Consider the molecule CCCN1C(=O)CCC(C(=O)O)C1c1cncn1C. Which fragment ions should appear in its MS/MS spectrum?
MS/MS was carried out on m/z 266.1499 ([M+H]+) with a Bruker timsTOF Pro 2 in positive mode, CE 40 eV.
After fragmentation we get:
mz 125.072 abund 5 C6H9N2O+
mz 112.076 abund 21 C6H10NO+
mz 98.097 abund 7 C6H12N+
mz 94.065 abund 6 C6H8N+
mz 83.061 abund 100 C4H7N2+
